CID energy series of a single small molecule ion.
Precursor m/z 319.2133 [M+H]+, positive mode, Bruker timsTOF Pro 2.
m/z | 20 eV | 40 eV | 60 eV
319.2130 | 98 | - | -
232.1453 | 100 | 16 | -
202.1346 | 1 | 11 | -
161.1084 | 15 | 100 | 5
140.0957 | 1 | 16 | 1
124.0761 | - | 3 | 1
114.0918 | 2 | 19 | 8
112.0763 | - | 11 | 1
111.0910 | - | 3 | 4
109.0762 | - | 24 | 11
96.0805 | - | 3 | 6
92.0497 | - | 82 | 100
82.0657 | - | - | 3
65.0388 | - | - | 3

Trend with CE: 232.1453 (C13H18N3O+) dominant early, 92.0497 (C6H6N+) dominant late.
formula	C17H26N4O2
smiles	O=C1C(NCc2cccnc2)CCCN1CCN1CCOCC1
name	1-[2-(morpholin-4-yl)ethyl]-3-{[(pyridin-3-yl)methyl]amino}piperidin-2-one
